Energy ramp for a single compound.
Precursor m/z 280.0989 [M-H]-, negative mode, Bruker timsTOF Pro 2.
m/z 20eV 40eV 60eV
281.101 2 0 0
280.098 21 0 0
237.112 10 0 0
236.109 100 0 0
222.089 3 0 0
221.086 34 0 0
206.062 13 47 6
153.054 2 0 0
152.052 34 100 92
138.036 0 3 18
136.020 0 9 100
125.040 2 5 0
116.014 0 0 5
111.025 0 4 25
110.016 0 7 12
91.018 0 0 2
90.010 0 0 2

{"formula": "C14H16FNO4", "smiles": "COc1ccc(C(C)NC(=O)C2(C(=O)O)CC2)cc1F"}
